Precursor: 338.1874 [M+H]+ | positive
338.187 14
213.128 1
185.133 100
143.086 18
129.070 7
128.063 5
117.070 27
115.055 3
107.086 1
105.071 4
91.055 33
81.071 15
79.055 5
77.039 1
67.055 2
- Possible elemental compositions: C20H23N3O2 (+3.3 ppm), C14H25F2N3O4 (-3.5 ppm), C15H29FNO4P (-5.0 ppm); 28 CHNOPSFCl formulas within 10 ppm
- What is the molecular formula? C20H23N3O2
- Annotate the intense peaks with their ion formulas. 185.133 C14H17+, 129.070 C10H9+, 128.063 C10H8+, 117.070 C9H9+, 105.071 C8H9+, 91.055 C7H7+, 81.071 C6H9+, 79.055 C6H7+
- Functional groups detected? amide; benzene ring; pyrimidine
- SMILES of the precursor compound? Cn1ccc(NC(=O)C2(Cc3ccccc3)CC3CCC2C3)nc1=O
- MS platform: Bruker timsTOF Pro 2
- Collision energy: 20/40/60 eV combined
- CCS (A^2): 180.3
